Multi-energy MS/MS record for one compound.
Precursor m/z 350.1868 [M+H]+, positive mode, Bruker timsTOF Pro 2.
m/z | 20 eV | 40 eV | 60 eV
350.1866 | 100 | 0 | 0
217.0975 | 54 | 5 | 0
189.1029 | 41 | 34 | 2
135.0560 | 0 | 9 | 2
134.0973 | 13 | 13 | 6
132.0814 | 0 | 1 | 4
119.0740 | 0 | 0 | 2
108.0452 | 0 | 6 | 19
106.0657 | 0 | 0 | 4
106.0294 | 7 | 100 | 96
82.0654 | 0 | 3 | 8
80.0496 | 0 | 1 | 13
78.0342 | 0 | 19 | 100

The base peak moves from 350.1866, C21H24N3O2+, at the lowest energy to 78.0342, C5H4N+, at the highest.
FORMULA	C21H23N3O2
SMILES	CC1Cc2ccccc2N1C(=O)C1CCN(C(=O)c2cccnc2)CC1
NAME	2-methyl-1-[1-(pyridine-3-carbonyl)piperidine-4-carbonyl]-2,3-dihydro-1H-indole
